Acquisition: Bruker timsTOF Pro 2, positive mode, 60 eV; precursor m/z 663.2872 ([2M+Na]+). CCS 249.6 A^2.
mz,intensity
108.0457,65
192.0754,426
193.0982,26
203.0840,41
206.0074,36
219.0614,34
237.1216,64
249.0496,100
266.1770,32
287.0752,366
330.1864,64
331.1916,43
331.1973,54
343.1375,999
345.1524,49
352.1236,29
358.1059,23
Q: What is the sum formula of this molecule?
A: C15H20N4O4
Q: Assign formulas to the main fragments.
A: 343.1375 C15H20N4NaO4+; 287.0752 C11H12N4NaO4+; 192.0754 C7H11N3NaO2+; 108.0457 C6H6NO+
Q: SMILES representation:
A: CCC(C)c1cc(C(=O)N2CCOCC2c2nnc(C)o2)on1
